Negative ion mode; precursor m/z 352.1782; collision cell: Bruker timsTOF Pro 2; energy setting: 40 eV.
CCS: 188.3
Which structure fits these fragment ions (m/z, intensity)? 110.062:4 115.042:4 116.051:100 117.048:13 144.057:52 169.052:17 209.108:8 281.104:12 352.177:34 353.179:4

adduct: [M-H]-
formula: C19H23N5O2
smiles: C1CCC(C(=O)NCC2CC2)CN1C(=O)c1nn[nH]c1-c1ccccc1
name: N-(cyclopropylmethyl)-1-(5-phenyl-1H-1,2,3-triazole-4-carbonyl)piperidine-3-carboxamide
